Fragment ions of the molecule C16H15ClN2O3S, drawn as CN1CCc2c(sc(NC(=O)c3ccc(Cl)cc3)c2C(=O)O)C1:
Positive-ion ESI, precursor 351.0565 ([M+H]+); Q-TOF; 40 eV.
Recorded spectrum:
strong (>30%): 138.995
medium (5-30%): 152.017 111.000
